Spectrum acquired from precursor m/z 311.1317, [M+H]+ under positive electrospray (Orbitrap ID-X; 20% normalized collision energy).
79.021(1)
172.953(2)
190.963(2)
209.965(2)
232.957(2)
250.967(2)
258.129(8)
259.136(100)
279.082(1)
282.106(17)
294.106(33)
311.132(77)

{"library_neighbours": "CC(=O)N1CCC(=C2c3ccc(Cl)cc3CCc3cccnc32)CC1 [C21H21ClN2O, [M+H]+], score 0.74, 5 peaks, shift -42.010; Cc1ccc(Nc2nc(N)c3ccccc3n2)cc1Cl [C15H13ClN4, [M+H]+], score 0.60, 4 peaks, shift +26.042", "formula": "C19H19ClN2", "smiles": "c1cnc2c(c1)CCc1cc(Cl)ccc1C2=C1CCNCC1", "name": "Desloratadine"}
